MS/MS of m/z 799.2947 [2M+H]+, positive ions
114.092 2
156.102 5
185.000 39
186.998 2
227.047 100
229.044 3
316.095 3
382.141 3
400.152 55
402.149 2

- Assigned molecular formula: C19H26ClNO6
- Report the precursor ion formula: C38H53Cl2N2O12+
- Fragment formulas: 400.152 C19H27ClNO6+, 316.095 C14H19ClNO5+, 227.047 C11H12ClO3+, 185.000 C8H6ClO3+, 156.102 C8H14NO2+
- SMILES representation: OC(=O)CCN(C(=O)c1cc(Cl)c(OC(C)C)c(OC)c1)C1CCOCC1
- Which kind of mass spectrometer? Bruker timsTOF Pro 2
- Energy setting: 40 eV
- CCS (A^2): 270.8
